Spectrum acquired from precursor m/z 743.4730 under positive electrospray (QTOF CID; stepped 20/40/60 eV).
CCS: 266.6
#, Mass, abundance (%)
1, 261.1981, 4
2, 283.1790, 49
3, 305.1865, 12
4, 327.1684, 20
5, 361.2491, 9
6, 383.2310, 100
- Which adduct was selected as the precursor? [2M+Na]+
- Formula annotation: C21H32N2O3
- Fragment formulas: 383.2310 C21H32N2NaO3+; 327.1684 C17H24N2NaO3+; 283.1790 C16H24N2NaO+
- Assigned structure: Cc1cccc(CC(=O)N2CC(C)C(C)(CNC(=O)OC(C)(C)C)C2)c1
